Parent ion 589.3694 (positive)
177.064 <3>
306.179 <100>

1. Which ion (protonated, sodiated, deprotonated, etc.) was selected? [2M+Na]+
2. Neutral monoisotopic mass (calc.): 283.1896
3. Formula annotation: C14H25N3O3
4. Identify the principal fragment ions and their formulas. 306.179 C14H25N3NaO3+
5. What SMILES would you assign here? C(=O)(NC1CCC(OC)CC1)NC1CCCN(C)C1=O
6. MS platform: Bruker timsTOF Pro 2
7. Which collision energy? 40 eV
8. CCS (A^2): 251.9
